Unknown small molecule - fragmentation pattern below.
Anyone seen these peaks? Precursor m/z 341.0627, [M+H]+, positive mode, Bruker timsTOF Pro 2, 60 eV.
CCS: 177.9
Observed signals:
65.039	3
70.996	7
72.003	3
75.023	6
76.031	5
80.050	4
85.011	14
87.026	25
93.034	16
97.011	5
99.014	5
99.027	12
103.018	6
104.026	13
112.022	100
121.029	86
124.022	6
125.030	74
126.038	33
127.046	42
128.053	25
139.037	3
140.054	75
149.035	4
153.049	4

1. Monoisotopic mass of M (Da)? 340.0551
2. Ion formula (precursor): C14H17N2O4S2+
3. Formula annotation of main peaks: 140.054 C7H10NS+, 128.053 C6H10NS+, 127.046 C6H9NS+, 126.038 C6H8NS+, 125.030 C6H7NS+, 121.029 C7H5O2+, 112.022 C5H6NS+, 93.034 C6H5O+
4. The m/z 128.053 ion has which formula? C6H10NS+
5. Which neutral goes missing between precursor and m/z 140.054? C7H7NO4S
6. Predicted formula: C14H16N2O4S2
7. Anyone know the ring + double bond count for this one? 8
8. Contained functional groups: carboxylic acid; sulfonamide; benzene ring; thiazole
9. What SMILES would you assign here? CCc1cnc(CCNS(=O)(=O)c2cccc(C(=O)O)c2)s1
10. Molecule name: 3-{[2-(5-ethyl-1,3-thiazol-2-yl)ethyl]sulfamoyl}benzoic acid
